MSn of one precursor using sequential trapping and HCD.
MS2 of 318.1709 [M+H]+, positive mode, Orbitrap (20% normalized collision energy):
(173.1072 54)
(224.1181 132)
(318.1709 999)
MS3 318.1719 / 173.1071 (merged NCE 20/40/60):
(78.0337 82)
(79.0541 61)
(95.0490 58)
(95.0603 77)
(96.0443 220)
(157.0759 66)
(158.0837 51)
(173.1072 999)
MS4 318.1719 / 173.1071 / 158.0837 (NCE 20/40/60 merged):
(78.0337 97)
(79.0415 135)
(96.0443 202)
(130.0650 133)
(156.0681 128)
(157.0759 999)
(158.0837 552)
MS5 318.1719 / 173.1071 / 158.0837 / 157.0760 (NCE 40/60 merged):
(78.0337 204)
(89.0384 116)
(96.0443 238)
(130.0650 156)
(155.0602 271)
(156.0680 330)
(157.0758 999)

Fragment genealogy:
C19H20N5+, minus C8H7N3 gives C11H13N2+, minus CH3 gives C10H10N2+, minus H gives C10H9N2+
1. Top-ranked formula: C19H19N5
2. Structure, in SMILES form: c1ccc(N2CC3CCN(c4cnc5ccccc5n4)C3C2)nc1
